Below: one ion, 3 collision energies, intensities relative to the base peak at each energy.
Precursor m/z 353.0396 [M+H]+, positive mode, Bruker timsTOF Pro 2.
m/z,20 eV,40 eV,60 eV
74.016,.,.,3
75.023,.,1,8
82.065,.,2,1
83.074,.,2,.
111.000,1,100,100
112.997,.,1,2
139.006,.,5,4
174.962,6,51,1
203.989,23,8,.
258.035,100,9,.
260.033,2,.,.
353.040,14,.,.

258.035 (C11H13ClNO2S+) dominates at low energy and 111.000 (C6H4Cl+) at high energy.
Fragments: 258.035 C11H13ClNO2S+, 203.989 C7H7ClNO2S+, 174.962 C6H4ClO2S+, 111.000 C6H4Cl+
Formula: C12H17ClN2O4S2
Smiles: CS(=O)(=O)NC1CCCN(S(=O)(=O)c2cccc(Cl)c2)C1
